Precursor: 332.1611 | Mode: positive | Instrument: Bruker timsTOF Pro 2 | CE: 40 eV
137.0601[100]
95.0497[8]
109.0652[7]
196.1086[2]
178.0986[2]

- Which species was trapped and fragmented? [M+H]+
- So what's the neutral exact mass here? 331.1532
- Composition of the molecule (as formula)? C17H21N3O4
- Top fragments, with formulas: 137.0601 C8H9O2+, 109.0652 C7H9O+, 95.0497 C6H7O+
- Proposed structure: Cc1oc(C)c(C(=O)N2CCCCC2c2[nH]ncc2C(=O)O)c1C
